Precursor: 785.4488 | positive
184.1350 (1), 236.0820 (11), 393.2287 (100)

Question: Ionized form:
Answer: [2M+H]+
Question: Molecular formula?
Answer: C23H28N4O2
Question: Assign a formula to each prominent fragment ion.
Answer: 393.2287 C23H29N4O2+, 236.0820 C14H10N3O+
Question: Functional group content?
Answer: amide, benzene ring, pyridine, pyrazole
Question: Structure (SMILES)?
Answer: CCCN(CC1CCCCO1)C(=O)c1cnc2c(cnn2Cc2ccccc2)c1
Question: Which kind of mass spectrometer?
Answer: Bruker timsTOF Pro 2
Question: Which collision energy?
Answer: 40 eV
Question: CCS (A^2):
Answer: 278.0
